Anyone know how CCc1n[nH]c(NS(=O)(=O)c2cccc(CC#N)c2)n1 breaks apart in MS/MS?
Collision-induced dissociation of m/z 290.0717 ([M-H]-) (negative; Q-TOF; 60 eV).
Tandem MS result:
{96.044, 0.05}
{110.060, 0.04}
{111.068, 0.23} (C4H7N4-)
{115.043, 0.09} (C8H5N-)
{116.051, 1.00} (C8H6N-)
{132.045, 0.12}
{156.057, 0.06}
{180.012, 0.03} (C8H6NO2S-)
Collision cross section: 166.2
